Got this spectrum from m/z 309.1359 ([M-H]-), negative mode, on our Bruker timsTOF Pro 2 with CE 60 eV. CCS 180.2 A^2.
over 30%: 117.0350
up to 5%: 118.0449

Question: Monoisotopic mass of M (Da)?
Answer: 310.1430
Question: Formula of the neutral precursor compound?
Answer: C17H18N4O2
Question: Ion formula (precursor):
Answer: C17H17N4O2-
Question: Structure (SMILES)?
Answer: Cn1c(CNC(=O)c2coc3ccccc23)nnc1C1CCC1
